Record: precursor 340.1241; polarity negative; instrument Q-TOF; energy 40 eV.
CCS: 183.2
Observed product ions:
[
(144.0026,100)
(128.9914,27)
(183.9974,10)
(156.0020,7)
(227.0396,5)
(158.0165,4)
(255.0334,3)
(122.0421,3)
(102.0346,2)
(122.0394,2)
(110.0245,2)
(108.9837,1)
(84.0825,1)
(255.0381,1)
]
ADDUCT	[M-H]-
FORMULA	C16H21ClFN3O2
GROUPS	amide, aniline nitrogen, benzene ring, piperidine, aryl fluoride, aryl chloride
SMILES	CC(NC(=O)CNc1ccc(Cl)c(F)c1)C(=O)N1CCCCC1
